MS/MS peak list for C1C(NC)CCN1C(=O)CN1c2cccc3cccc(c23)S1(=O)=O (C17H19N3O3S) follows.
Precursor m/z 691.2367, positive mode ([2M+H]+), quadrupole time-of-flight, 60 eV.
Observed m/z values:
70.0654:12 97.0776:2 99.0918:2 101.1085:18 113.1082:6 127.0869:3 137.0724:3 139.0874:16 154.0662:3 172.0220:25 186.0378:7 218.0281:100
Ion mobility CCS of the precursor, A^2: 246.0
